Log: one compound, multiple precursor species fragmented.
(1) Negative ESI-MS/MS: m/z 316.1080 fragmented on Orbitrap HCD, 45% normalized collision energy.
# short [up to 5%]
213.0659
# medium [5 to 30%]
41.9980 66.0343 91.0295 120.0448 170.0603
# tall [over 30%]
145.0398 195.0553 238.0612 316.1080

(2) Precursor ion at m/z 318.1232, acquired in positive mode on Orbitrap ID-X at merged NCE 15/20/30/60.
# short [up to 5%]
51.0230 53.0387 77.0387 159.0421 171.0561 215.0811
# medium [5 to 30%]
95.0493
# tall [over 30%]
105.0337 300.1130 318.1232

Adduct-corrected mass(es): 317.1153 from 316.1080 as [M-H]-; 317.1159 from 318.1232 as [M+H]+.
Neutral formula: C19H15N3O2
Identify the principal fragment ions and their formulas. from the [M-H]- precursor, 238.0612 C13H8N3O2-, 195.0553 C12H7N2O-, 120.0448 C7H6NO-, 91.0295 C5H3N2-, 41.9980 CNO-
Best-matching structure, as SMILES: O=C(Nc1cccc(NC(=O)c2ccccc2)n1)c1ccccc1
